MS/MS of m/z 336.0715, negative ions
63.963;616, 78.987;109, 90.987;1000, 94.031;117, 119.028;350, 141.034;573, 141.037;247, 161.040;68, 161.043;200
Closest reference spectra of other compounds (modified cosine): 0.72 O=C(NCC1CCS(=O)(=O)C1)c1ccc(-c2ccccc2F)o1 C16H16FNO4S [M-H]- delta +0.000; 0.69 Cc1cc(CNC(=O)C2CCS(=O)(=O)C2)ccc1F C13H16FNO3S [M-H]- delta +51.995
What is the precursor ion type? [M-H]-
Which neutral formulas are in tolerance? C16H16FNO4S (+1.1 ppm), C11H19F4NO2S2 (-1.7 ppm), C9H19ClF2N3O4P (+5.3 ppm), C10H21ClFNO6S (+7.6 ppm); 82 CHNOPSFCl formulas within 10 ppm
Suggest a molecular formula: C16H16FNO4S
Assigned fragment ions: 141.034 C10H5O-, 90.987 C2H3O2S-, 63.963 O2S-
Structure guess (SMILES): O=C(NCC1CCS(=O)(=O)C1)c1ccc(-c2ccc(F)cc2)o1
MS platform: Bruker timsTOF Pro 2
Energy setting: 60 eV
CCS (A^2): 181.5
